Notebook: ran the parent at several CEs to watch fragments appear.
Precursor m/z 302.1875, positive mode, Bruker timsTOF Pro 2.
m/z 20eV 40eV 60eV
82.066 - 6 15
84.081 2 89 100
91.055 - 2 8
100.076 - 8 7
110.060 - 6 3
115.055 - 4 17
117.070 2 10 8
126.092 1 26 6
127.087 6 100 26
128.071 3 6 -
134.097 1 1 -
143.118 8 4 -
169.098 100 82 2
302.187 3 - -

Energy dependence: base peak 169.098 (C8H13N2O2+) at low CE -> 84.081 (C5H10N+) at high CE.
Question: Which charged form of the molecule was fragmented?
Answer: [M+H]+
Question: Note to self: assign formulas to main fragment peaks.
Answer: 169.098 C8H13N2O2+, 127.087 C6H11N2O+, 126.092 C7H12NO+, 117.070 C9H9+, 115.055 C9H7+, 84.081 C5H10N+, 82.066 C5H8N+
Question: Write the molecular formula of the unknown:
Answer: C17H23N3O2
Question: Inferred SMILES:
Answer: CC(=O)NC1CCCN(C(=O)NC2CC2c2ccccc2)C1
